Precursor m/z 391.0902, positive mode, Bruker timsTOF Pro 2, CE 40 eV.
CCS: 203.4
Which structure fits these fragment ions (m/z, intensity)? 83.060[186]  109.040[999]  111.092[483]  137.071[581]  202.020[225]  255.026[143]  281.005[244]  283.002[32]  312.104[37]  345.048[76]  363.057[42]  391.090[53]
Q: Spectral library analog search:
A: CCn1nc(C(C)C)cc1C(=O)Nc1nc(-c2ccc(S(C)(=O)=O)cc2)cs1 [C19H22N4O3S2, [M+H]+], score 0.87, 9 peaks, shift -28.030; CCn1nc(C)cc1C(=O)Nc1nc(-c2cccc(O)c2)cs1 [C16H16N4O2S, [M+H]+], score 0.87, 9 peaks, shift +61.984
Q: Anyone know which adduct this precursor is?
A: [M+H]+
Q: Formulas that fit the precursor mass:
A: C17H18N4O3S2 (+2.3 ppm), C15H22Cl2F2O5 (+4.3 ppm), C9H12ClF5N10 (-6.6 ppm), C12H23ClN2O8S (-8.8 ppm), C11H20F5O7P (-9.6 ppm); 199 CHNOPSFCl formulas within 10 ppm
Q: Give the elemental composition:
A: C17H18N4O3S2
Q: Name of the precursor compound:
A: 1-ethyl-N-[4-(4-methanesulfonylphenyl)-1,3-thiazol-2-yl]-3-methyl-1H-pyrazole-5-carboxamide
Q: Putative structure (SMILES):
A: CCn1nc(C)cc1C(=O)Nc1nc(-c2ccc(S(C)(=O)=O)cc2)cs1
